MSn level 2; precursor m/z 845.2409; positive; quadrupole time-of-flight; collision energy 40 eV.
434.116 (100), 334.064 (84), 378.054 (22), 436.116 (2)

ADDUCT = [2M+Na]+
NEUTRAL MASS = 411.1264
FORMULA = C18H22FN3O5S
RDBE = 9
